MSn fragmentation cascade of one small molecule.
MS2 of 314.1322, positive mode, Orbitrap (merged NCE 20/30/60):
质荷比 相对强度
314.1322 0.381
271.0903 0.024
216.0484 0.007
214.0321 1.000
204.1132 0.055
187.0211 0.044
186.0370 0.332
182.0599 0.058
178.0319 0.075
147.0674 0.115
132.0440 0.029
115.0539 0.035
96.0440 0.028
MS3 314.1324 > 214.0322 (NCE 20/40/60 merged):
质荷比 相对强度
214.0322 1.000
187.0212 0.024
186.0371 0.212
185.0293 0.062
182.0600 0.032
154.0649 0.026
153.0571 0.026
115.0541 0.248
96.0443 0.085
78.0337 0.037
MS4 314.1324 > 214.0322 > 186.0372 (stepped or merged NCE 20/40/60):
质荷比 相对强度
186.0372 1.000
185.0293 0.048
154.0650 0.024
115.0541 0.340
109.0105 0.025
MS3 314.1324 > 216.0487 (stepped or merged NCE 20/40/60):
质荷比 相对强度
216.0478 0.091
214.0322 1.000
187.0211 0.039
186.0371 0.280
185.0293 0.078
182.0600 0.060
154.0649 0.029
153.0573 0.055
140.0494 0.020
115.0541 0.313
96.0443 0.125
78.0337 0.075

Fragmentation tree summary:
C17H20N3OS+ -(C5H12N2)-> C12H8NOS+ -(CO)-> C11H8NS+
C17H20N3OS+ -(C5H10N2)-> C12H10NOS+
{"adduct": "[M+H]+", "formula": "C17H19N3OS", "smiles": "CN1CCN(C(=O)c2cccnc2Sc2ccccc2)CC1"}
